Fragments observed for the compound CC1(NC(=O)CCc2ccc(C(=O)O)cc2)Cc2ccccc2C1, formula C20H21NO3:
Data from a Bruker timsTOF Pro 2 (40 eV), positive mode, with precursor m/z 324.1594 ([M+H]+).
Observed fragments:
77.039 ... 2 (C6H5+)
91.055 ... 31 (C7H7+)
103.055 ... 11 (C8H7+)
105.071 ... 38 (C8H9+)
107.050 ... 6 (C7H7O+)
115.055 ... 3 (C9H7+)
116.063 ... 6 (C9H8+)
129.070 ... 7 (C10H9+)
131.050 ... 64 (C9H7O+)
131.086 ... 100 (C10H11+)
135.045 ... 26 (C8H7O2+)
148.077 ... 4 (C9H10NO+)
149.060 ... 41 (C9H9O2+)
159.045 ... 3 (C10H7O2+)
176.071 ... 50 (C10H10NO2+)
177.055 ... 3 (C10H9O3+)
194.080 ... 2
